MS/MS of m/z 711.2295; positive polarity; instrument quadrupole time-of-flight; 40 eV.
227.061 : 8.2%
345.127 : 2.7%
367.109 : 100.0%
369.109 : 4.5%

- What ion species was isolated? [2M+Na]+
- Neutral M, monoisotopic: 344.1195
- Molecular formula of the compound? C18H20N2O3S
- Proposed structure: O=C(O)CC1(CC(=O)N2CCCC2c2nc3ccccc3s2)CC1
